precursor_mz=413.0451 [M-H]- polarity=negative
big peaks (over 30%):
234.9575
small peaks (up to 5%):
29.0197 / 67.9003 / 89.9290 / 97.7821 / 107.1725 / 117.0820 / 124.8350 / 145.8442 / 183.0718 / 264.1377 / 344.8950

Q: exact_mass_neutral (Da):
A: 414.0529
Q: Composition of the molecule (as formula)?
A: C17H14ClF3N4OS
Q: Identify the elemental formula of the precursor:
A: C17H13ClF3N4OS-
Q: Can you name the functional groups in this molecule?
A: amide, benzene ring, piperidine, thiophene, trifluoromethyl, aryl chloride
Q: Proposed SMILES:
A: O=C(c1sc2cc(C(F)(F)F)ccc2c1Cl)N1CCCC(c2c[nH]nn2)C1
Q: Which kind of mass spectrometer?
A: Bruker timsTOF Pro 2
Q: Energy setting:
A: 40 eV
Q: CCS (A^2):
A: 199.4
